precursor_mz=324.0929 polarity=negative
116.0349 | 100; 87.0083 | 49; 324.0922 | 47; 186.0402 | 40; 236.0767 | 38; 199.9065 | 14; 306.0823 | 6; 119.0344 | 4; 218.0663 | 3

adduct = [M-H]-
formula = C11H19NO10
fragments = 306.0823 C11H16NO9-, 236.0767 C8H14NO7-, 218.0663 C8H12NO6-, 186.0402 C7H8NO5-, 119.0344 C4H7O4-, 116.0349 C4H6NO3-, 87.0083 C3H3O3-
class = Organic oxygen compounds > Organooxygen compounds > Carbohydrates and carbohydrate conjugates
np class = Carbohydrates > Aminosugars and aminoglycosides > Aminosugars
groups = carboxylic acid, amide, alcohol
smiles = O=C(CO)NC1C(O)CC(O)(C(=O)O)OC1C(O)C(O)CO
name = 3,5-Dideoxy-5-((Hydroxyacetyl)amino)-D-glycero-D-galacto-2-nonulosonic Acid
main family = Hominidae
instrument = Orbitrap ID-X
collision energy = NCE 15%
